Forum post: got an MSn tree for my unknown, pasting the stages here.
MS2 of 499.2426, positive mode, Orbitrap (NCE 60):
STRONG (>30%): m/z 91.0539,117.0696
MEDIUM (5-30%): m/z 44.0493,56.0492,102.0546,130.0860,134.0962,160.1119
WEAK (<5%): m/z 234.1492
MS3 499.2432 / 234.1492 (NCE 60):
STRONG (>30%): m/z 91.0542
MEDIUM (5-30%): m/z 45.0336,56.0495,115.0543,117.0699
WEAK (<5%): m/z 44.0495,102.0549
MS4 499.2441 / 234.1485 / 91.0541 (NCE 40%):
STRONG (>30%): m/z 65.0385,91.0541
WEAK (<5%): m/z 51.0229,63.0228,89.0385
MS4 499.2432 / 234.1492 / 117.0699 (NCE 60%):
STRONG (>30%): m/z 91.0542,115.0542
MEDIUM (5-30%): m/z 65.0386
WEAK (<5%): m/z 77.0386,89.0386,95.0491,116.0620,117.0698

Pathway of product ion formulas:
C27H35N2O7+, minus C13H15NO5 gives C14H20NO2+, minus C7H13NO2 gives C7H7+
C27H35N2O7+, minus C13H15NO5 gives C14H20NO2+, minus C5H11NO2 gives C9H9+
Adduct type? [M+H]+. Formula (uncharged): C27H34N2O7. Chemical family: Organic acids and derivatives > Carboxylic acids and derivatives > Amino acids, peptides, and analogues. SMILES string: CCOC(=O)C(CCc1ccccc1)NC(C)C(=O)N1Cc2cc(OC)c(OC)cc2CC1C(=O)O. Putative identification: Moexipril.
